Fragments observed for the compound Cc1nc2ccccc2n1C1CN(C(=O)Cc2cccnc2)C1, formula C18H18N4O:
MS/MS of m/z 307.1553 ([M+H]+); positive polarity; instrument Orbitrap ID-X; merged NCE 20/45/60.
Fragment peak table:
Intense (>30%): 120.0442 [C7H6NO+] / 307.1550 [C18H19N4O+]
Moderate (5-30%): 56.0493 [C3H6N+] / 92.0492 [C6H6N+] / 133.0759 [C8H9N2+] / 159.0916 [C10H11N2+]
